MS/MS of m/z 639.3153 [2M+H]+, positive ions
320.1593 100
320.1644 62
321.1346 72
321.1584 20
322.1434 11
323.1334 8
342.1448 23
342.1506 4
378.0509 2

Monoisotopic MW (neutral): 319.1532
What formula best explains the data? C16H21N3O4
Assigned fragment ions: 320.1593 C16H22N3O4+
Instrument: Bruker timsTOF Pro 2
Collision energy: 20 eV
